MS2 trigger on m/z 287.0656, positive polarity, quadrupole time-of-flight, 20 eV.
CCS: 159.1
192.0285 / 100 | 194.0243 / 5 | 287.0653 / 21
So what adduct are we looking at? [M+H]+. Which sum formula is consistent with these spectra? C15H11FN2OS. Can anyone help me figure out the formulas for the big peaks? 192.0285 C10H7FNS+. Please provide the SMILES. Fc1ccc(-c2nc(COc3ccccn3)cs2)cc1.
